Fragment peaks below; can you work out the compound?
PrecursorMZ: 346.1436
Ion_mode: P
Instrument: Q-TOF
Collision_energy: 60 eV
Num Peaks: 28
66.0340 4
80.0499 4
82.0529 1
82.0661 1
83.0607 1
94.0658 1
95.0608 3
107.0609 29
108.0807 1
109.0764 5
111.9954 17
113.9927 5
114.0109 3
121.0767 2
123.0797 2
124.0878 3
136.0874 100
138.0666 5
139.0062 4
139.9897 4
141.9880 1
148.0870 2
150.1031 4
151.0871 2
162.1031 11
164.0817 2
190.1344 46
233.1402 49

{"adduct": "[M+H]+", "formula": "C17H20ClN5O", "groups": "amide; aniline nitrogen; pyridine; piperidine; pyrimidine; aryl chloride", "smiles": "N(C(=O)c1ccc(Cl)cn1)C1CCN(c2cc(C)nc(C)n2)CC1", "name": "5-chloro-N-[1-(2,6-dimethylpyrimidin-4-yl)piperidin-4-yl]pyridine-2-carboxamide"}
